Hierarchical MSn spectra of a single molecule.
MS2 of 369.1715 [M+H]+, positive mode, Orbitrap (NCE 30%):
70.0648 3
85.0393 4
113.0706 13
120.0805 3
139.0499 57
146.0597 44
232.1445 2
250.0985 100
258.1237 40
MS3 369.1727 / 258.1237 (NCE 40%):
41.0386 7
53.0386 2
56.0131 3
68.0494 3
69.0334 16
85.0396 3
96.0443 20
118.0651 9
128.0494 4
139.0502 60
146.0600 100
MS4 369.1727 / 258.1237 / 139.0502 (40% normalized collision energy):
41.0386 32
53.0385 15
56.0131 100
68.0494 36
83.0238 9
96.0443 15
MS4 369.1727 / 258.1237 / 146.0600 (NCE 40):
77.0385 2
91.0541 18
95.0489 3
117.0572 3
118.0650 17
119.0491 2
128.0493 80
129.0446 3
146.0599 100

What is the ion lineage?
C20H22FN4O2+, minus C6H6FN gives C14H16N3O2+, minus C8H9N gives C6H7N2O2+
C20H22FN4O2+, minus C6H6FN gives C14H16N3O2+, minus C5H8N2O gives C9H8NO+
FORMULA: C20H21FN4O2
SMILES: O=C(Nc1ccc(F)cc1)NC1CCN(C(=O)N2CCc3ccccc32)C1
